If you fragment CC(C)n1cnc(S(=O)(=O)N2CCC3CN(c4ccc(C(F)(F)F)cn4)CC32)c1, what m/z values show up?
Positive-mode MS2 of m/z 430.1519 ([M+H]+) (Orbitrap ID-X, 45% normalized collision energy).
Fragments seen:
82.0649 100 C5H8N+
95.0727 97
256.1057 71 C12H13F3N3+
368.0978 57
410.1447 51 C18H22F2N5O2S+
191.0482 49
94.0649 48 C6H8N+
430.1508 44 C18H23F3N5O2S+
238.1148 33 C12H14F2N3+
241.0944 28 C12H12F3N2+
157.0427 24 C6H9N2OS+
175.0481 21 C7H6F3N2+
221.0885 20 C12H11F2N2+
268.1113 18 C12H18N3O2S+
213.0633 14 C10H8F3N2+
239.0787 13 C12H10F3N2+
159.0584 10 C6H11N2OS+
320.0668 10
163.0475 9 C6H6F3N2+
130.0319 8 C5H8NOS+
